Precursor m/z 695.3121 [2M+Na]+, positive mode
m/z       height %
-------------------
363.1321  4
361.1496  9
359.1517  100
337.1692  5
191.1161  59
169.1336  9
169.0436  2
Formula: C16H24N4O2S
What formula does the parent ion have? C32H48N8NaO4S2+
Which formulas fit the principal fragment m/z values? 191.1161 C9H16N2NaO+; 169.1336 C9H17N2O+
What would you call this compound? 4-cyclopropanecarbonyl-N-(4-propyl-1,3-thiazol-2-yl)-1,4-diazepane-1-carboxamide
Enter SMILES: CCCc1csc(NC(=O)N2CCCN(C(=O)C3CC3)CC2)n1
MS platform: Bruker timsTOF Pro 2
CE: stepped 20/40/60 eV
CCS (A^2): 258.1
